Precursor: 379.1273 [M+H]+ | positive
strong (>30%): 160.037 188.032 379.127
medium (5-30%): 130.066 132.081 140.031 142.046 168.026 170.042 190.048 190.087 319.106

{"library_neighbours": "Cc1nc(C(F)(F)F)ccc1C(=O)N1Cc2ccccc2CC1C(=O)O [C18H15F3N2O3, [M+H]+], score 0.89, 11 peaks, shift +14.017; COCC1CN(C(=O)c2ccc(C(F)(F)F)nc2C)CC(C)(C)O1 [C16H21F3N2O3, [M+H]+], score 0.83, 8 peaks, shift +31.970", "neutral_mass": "378.1191", "formula": "C19H17F3N2O3", "fragments": "190.048 C8H7F3NO+, 188.032 C8H5F3NO+, 160.037 C7H5F3N+", "rdbe": "11", "groups": "ester; amide; methoxy; benzene ring; pyridine; trifluoromethyl", "smiles": "COC(=O)C1c2ccccc2CCN1C(=O)c1ccc(C(F)(F)F)nc1C", "instrument": "Bruker timsTOF Pro 2", "collision_energy": "20/40/60 eV combined", "ccs": "186.3"}
